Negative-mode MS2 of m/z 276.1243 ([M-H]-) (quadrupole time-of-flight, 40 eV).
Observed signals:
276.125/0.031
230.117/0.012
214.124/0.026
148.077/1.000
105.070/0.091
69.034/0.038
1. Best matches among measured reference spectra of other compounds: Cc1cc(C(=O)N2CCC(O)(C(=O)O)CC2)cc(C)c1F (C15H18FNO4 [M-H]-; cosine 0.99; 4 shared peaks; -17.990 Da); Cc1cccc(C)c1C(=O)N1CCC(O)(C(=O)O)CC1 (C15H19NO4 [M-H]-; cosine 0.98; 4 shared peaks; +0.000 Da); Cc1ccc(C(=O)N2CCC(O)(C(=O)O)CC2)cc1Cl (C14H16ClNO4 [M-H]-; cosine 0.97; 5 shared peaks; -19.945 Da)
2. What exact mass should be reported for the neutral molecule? 277.1314
3. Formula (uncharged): C15H19NO4
4. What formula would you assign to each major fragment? 148.077 C9H10NO-, 105.070 C8H9-, 69.034 C4H5O-
5. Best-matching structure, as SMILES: Cc1ccc(C(=O)N2CCC(O)(C(=O)O)CC2)c(C)c1
